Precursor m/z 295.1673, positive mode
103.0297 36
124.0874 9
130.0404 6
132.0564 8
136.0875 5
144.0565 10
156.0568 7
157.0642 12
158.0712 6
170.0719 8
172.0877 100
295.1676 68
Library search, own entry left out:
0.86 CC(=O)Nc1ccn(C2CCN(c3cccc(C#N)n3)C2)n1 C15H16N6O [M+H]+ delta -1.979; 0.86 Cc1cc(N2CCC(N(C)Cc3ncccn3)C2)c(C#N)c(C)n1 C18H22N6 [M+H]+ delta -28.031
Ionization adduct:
[M+H]+
Neutral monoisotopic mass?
294.1593
Provide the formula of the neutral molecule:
C16H18N6
Annotate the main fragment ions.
172.0877 C10H10N3+; 157.0642 C9H7N3+; 144.0565 C8H6N3+; 124.0874 C6H10N3+; 103.0297 C6H3N2+
Enter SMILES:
C(c1ncccn1)N(C)C1CCN(c2ccc(C#N)cn2)C1
Instrument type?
Bruker timsTOF Pro 2
CE:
20/40/60 eV combined
Collision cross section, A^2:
169.1
